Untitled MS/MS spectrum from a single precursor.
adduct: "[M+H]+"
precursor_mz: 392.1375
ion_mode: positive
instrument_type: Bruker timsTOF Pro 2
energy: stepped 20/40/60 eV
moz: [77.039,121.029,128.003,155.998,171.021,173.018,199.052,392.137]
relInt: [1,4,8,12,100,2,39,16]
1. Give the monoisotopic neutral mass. 391.1299
2. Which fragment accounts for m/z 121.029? C7H5O2+
3. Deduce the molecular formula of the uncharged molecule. C19H22ClN3O4
4. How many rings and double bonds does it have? 10
5. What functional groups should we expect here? amide, methoxy, secondary amine, benzene ring, pyrrolidine, aryl chloride
6. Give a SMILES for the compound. CCOc1c(Cl)cc(CNC(=O)c2ncoc2C2C3CNC2C3)cc1OC
